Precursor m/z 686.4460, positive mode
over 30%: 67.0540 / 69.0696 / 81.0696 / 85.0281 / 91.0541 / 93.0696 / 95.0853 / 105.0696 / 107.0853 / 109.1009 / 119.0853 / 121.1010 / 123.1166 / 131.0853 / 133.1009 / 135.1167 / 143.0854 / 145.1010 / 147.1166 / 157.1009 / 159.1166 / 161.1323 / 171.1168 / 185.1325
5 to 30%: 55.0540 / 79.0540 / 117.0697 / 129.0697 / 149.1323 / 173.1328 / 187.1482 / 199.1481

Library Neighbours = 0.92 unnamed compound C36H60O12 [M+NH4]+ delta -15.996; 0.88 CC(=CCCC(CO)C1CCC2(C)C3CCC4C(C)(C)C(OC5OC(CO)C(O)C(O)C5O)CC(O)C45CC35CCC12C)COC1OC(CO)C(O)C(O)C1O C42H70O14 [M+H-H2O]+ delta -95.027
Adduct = [M+NH4]+
Formula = C36H60O11
Fragments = 159.1166 C12H15+, 145.1010 C11H13+, 131.0853 C10H11+, 119.0853 C9H11+, 107.0853 C8H11+, 105.0696 C8H9+, 95.0853 C7H11+, 81.0696 C6H9+
Groups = ester; alcohol; glycoside; steroid-type tetracycle
Smiles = CC(CCC(O)C(C)(C)O)C1CCC2(C)C3CCC4C(C)(C(=O)OC5OC(CO)C(O)C(O)C5O)C(O)CC(O)C45CC35CCC12C
Instrument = Orbitrap ID-X
Collision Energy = 60% (normalized)
